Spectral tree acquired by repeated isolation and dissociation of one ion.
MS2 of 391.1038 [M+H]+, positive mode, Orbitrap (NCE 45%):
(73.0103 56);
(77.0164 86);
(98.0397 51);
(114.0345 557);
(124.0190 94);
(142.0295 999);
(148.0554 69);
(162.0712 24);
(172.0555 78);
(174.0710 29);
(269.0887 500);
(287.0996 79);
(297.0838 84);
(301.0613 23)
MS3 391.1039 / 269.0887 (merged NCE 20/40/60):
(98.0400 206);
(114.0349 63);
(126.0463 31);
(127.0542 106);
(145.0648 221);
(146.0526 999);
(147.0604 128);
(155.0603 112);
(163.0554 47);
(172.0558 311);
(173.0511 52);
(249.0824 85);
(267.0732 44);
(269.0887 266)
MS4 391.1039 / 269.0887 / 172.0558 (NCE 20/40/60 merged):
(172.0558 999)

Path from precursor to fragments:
C18H17F2N4O2S+, minus C2H6N2O2S gives C16H11F2N2+, minus C5H4FN gives C11H7FN+
{"formula": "C18H16F2N4O2S", "smiles": "NC1=NC2(c3cc(NC(=O)c4ccc(F)cn4)ccc3F)COCC2CS1"}
